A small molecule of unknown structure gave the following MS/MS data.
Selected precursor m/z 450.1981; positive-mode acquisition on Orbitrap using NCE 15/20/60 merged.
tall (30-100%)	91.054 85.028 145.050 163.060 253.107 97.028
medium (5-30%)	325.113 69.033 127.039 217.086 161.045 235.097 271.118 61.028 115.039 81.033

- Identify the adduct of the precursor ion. [M+NH4]+
- Formula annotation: C19H28O11
- Compound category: Organic oxygen compounds > Organooxygen compounds > Carbohydrates and carbohydrate conjugates
- Proposed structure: OCC1OC(OCC2OC(OCc3ccccc3)C(O)C(O)C2O)C(O)C(O)C1O
- Annotated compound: Benzyl gentiobioside
